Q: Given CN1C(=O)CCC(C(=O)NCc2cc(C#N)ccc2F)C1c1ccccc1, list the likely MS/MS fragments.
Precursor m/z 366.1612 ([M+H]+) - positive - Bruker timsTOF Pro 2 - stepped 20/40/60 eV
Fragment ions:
{"mz_array": [91.0547, 115.0545, 117.0704, 120.0808, 129.0703, 131.0857, 134.0404, 143.0494, 157.0652, 185.0600, 188.1067, 190.1231, 216.1020, 239.0979, 335.1204, 366.1605],
 "intensity_array": [41.3, 25.5, 51.7, 31.9, 26.8, 13.5, 60.1, 100.0, 33.0, 82.3, 11.8, 83.7, 67.8, 11.6, 20.9, 68.5]}
